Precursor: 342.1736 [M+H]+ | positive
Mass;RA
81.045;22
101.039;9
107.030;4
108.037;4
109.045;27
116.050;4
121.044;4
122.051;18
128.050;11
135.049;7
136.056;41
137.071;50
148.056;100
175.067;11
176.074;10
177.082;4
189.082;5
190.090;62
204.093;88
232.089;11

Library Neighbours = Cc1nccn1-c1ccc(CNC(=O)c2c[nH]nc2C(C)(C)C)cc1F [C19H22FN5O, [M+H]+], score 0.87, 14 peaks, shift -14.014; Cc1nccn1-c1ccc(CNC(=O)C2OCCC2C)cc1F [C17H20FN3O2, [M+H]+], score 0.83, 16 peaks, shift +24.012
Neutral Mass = 341.1652
Formula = C18H20FN5O
Fragments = 204.093 C11H11FN3+, 190.090 C11H11FN2+, 137.071 C7H9N2O+, 136.056 C8H7FN+, 109.045 C7H6F+
Diagnostic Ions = 109.045 = fluorobenzyl
Rdbe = 11
Name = 5-ethyl-N-{[3-fluoro-4-(2-methyl-1H-imidazol-1-yl)phenyl]methyl}-1-methyl-1H-pyrazole-4-carboxamide
Smiles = CCc1c(C(=O)NCc2ccc(-n3ccnc3C)c(F)c2)cnn1C
Instrument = Bruker timsTOF Pro 2
Collision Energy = 60 eV
Ccs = 192.8
